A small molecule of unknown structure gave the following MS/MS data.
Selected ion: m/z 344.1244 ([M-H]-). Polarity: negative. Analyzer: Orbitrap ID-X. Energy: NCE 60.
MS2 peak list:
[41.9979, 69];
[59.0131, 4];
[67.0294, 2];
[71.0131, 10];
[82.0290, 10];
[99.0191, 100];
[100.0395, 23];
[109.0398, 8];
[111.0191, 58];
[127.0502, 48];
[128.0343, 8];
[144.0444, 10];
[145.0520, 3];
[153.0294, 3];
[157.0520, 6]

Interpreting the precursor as [M-H]- gives M = 344.1244 + 1.0073, i.e. 345.1317 Da.
Entry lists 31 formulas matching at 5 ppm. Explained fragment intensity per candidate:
C12H20ClN7O3 +0.2 ppm, 100%
C11H20N7O4P +0.7 ppm, 100%
C10H16FN9O4 +2.2 ppm, 100%
C17H19N3O5 -2.3 ppm, 100%
Tied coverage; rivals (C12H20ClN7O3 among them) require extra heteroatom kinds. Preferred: C17H19N3O5, -2.3 ppm, RDBE 10.
Key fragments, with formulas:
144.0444 C9H6NO-, loss of C8H12N2O4
127.0502 C5H7N2O2-, loss of C12H11NO3
111.0191 C4H3N2O2-, loss of C13H15NO3
100.0395 C4H6NO2-, loss of C13H12N2O3
99.0191 C3H3N2O2-, loss of C14H15NO3
82.0290 C4H4NO-, loss of C13H14N2O4
41.9979 CNO-, loss of C16H18N2O4; cyanate
Interpreted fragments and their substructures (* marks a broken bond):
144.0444 *c1c[nH]c2ccc(OC)cc12
100.0395 *NC(*)CCC(=O)O
99.0191 *C1NC(=O)N(*)C1=O
Taken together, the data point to C(CC(=O)O)C1NC(=O)N(CCc2c[nH]c3ccc(OC)cc23)C1=O (C17H19N3O5).
